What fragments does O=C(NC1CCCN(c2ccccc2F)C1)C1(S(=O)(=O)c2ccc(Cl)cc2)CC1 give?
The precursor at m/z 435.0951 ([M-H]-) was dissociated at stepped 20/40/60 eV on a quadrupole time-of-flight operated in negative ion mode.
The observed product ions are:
Mass, Height, Ion
303.107, 100, 
174.963, 40, C6H4ClO2S-
371.133, 17, 
111.001, 10, C6H4Cl-
214.993, 10, 
126.011, 9, 
283.101, 6, 
435.095, 6, C21H21ClFN2O3S-
151.031, 2, 
CCS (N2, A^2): 199.2
